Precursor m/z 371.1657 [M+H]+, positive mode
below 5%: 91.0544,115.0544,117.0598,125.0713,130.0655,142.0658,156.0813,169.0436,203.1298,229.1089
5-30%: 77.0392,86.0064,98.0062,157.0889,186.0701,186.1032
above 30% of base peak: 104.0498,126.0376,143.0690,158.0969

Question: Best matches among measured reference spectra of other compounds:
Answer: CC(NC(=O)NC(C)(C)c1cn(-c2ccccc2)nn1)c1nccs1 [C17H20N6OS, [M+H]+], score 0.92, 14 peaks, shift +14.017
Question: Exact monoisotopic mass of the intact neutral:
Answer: 370.1576
Question: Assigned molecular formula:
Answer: C18H22N6OS
Question: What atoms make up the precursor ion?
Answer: C18H23N6OS+
Question: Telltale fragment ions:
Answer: 77.0392 = phenyl
Question: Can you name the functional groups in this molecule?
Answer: urea, benzene ring, thiazole
Question: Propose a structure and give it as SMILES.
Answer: CCC(NC(=O)NC(C)(C)c1cn(-c2ccccc2)nn1)c1nccs1
Question: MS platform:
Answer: Bruker timsTOF Pro 2
Question: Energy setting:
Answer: 20/40/60 eV combined
Question: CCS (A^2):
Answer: 190.6
